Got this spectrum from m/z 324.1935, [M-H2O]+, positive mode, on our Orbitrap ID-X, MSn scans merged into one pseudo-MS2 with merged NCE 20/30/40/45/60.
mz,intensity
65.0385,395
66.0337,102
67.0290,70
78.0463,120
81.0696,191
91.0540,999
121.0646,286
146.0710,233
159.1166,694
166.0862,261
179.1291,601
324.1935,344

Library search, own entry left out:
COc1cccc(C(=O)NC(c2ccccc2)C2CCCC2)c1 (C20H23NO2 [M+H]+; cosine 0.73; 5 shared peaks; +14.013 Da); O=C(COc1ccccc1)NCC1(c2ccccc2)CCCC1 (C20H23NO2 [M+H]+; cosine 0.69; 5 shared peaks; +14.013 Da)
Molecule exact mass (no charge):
342.2056
What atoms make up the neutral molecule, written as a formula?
C19H26N4O2
